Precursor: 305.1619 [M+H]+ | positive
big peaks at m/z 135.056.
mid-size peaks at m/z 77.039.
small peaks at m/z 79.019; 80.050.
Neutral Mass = 304.1535
Formula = C15H20N4O3
Fragments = 135.056 C7H7N2O+, 79.019 C5H3O+, 77.039 C6H5+
Smiles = NC(=O)C12CCOCC1CN(C(=O)c1cc3n(n1)CCC3)C2
Instrument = Bruker timsTOF Pro 2
Collision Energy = 60 eV
Ccs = 171.3
